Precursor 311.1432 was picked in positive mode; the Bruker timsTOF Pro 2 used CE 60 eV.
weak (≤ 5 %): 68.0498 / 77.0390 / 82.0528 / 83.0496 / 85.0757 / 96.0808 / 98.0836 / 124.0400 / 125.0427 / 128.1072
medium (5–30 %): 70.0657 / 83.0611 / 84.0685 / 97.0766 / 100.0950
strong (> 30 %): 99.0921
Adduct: [M+H]+. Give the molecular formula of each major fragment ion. 99.0921 C5H11N2+, 97.0766 C5H9N2+, 84.0685 C4H8N2+, 83.0611 C4H7N2+, 77.0390 C6H5+, 70.0657 C4H8N+. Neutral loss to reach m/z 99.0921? C10H12O3S. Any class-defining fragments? 77.0390 = phenyl. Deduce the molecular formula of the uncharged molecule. C15H22N2O3S. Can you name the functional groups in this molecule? tertiary amine, sulfonamide, benzene ring, piperazine. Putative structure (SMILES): c1ccccc1S(=O)(=O)N1CCN(CC2CCOC2)CC1.
